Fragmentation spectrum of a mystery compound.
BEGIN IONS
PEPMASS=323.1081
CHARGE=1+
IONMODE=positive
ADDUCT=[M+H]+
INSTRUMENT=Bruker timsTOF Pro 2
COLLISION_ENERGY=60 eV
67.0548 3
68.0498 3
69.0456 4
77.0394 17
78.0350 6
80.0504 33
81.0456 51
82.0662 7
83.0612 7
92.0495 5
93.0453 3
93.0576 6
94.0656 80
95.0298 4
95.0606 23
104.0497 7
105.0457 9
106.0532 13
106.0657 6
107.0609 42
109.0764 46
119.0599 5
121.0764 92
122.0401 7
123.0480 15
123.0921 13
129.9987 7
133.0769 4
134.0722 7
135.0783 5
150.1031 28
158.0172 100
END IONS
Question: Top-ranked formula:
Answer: C15H16ClFN4O
Question: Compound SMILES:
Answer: n1[nH]cc2c1C(C)CN(CC(=O)Nc1ccc(Cl)c(F)c1)C2
